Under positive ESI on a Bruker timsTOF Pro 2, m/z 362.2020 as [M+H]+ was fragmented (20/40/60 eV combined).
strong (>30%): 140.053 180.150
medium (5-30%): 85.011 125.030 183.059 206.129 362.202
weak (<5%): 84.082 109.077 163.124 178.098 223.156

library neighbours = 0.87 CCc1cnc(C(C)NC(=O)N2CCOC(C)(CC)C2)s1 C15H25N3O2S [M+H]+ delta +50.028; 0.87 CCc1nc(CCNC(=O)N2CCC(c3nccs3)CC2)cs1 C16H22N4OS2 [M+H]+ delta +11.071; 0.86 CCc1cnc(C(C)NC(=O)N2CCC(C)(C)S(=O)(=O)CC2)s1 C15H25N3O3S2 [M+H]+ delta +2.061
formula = C18H27N5OS
rdbe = 8
smiles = CCc1nc(C(C)NC(=O)N2CCC(c3cnn(CC)c3)CC2)cs1
name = N-[1-(2-ethyl-1,3-thiazol-4-yl)ethyl]-4-(1-ethyl-1H-pyrazol-4-yl)piperidine-1-carboxamide
